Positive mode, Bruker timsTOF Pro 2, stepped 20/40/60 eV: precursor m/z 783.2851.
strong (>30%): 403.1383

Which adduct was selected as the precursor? [2M+Na]+. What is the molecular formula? C20H20N4O4. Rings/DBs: 13.
